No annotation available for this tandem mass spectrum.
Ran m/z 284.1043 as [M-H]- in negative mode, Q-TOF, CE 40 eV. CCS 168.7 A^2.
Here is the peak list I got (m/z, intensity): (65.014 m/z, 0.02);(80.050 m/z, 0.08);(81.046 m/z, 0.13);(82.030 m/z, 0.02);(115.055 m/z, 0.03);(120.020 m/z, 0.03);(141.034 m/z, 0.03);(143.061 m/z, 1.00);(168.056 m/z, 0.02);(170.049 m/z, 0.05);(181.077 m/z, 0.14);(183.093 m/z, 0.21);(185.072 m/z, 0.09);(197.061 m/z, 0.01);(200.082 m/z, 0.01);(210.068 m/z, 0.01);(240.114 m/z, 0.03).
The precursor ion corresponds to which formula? C15H14N3O3-. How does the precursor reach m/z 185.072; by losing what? C4H5NO2. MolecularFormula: C15H15N3O3. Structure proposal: O=C(O)CN(C(=O)c1cc(-c2ccccc2)[nH]n1)C1CC1.
